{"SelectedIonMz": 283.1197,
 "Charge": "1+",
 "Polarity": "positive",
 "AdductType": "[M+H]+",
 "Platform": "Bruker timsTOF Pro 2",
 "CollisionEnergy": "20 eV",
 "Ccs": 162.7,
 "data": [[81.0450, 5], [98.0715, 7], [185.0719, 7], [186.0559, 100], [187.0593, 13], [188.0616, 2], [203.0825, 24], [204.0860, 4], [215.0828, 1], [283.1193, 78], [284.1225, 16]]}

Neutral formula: C15H14N4O2. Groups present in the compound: amide, benzene ring, pyridine, imidazole. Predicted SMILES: Cc1c(C(=O)NCc2ncc[nH]2)c(O)nc2ccccc12. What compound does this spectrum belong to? 2-hydroxy-N-[(1H-imidazol-2-yl)methyl]-4-methylquinoline-3-carboxamide.
